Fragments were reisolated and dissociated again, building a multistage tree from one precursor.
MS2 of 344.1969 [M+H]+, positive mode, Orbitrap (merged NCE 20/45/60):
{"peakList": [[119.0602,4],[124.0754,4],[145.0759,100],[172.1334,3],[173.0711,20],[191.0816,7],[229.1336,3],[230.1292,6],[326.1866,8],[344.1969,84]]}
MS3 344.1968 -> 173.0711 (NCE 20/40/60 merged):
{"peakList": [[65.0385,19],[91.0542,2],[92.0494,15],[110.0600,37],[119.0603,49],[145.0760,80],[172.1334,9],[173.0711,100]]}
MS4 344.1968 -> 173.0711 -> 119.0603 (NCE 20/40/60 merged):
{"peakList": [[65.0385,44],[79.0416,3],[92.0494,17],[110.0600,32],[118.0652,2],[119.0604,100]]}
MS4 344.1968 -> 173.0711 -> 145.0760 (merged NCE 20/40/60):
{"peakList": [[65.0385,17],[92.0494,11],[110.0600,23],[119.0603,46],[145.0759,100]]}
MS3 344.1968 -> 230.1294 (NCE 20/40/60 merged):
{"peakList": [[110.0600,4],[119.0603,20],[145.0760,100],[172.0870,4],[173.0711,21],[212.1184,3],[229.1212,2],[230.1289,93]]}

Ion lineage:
C19H26N3O3+ -(C9H17NO2)-> C10H9N2O+ -(C3H2O)-> C7H7N2+
C19H26N3O3+ -(C9H17NO2)-> C10H9N2O+ -(CO)-> C9H9N2+
C19H26N3O3+ -(C6H10O2)-> C13H16N3O+
Suggest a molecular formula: C19H25N3O3
Canonical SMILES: Cc1cccn2cc(CC(=O)N3CC(C)OC4(CCOCC4)C3)nc12
Which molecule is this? 1-{2-methyl-1,9-dioxa-4-azaspiro[5.5]undecan-4-yl}-2-{8-methylimidazo[1,2-a]pyridin-2-yl}ethan-1-one
